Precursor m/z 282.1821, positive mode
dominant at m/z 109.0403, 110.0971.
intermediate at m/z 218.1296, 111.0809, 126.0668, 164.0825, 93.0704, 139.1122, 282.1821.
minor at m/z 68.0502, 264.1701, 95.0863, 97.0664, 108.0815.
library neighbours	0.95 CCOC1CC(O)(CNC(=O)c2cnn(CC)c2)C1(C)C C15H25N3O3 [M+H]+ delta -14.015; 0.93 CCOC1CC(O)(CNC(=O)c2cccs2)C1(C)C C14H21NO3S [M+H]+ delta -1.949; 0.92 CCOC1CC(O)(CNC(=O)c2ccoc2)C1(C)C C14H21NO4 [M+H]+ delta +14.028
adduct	[M+H]+
candidate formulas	C11H24FN3O4 (-0.9 ppm), C12H28NO4P (-2.7 ppm), C14H23N3O3 (+3.1 ppm), C8H24N7O2P (+6.8 ppm), C9H21F2N7O (-9.7 ppm); 12 CHNOPSFCl formulas within 10 ppm
formula	C14H23N3O3
fragments	218.1296 C12H16N3O+, 126.0668 C5H8N3O+, 111.0809 C7H11O+, 110.0971 C7H12N+, 109.0403 C5H5N2O+
groups	amide; alcohol; pyrazole
smiles	CCOC1CC(O)(CNC(=O)c2cnn(C)c2)C1(C)C
instrument	Bruker timsTOF Pro 2
collision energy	20 eV
ccs	167.6
